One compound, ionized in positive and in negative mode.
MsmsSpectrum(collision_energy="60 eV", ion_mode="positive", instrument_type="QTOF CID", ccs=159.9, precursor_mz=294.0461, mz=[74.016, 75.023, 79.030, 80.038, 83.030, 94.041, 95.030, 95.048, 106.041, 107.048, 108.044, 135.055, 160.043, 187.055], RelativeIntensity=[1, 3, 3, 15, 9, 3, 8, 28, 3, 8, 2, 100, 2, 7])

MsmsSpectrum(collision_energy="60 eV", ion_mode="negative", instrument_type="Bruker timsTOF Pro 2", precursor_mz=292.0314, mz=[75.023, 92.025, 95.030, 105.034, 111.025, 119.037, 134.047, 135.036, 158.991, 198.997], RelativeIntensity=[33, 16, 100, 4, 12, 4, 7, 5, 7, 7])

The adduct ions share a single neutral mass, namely 293.0388 from 294.0461 as [M+H]+, 293.0387 from 292.0314 as [M-H]-.
{"formula": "C11H8FN5O2S", "fragments": "from the [M+H]+ precursor, 95.030 C6H4F+, 75.023 C6H3+", "smiles": "O=S(=O)(Nc1nc2ncccn2n1)c1cccc(F)c1"}
